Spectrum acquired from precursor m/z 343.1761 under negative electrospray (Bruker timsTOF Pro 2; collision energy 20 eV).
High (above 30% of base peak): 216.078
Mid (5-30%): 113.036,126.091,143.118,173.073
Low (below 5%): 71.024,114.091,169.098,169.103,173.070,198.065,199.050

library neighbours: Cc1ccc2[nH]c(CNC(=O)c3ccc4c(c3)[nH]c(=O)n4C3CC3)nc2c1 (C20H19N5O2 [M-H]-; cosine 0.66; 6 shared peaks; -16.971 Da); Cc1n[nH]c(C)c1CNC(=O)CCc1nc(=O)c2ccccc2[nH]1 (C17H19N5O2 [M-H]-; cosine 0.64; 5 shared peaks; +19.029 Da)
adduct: [M-H]-
neutral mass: 344.1848
formula: C18H24N4O3
rdbe: 9
smiles: CCC(C)NC(=O)CCNC(=O)NCc1cc(-c2ccccc2)no1
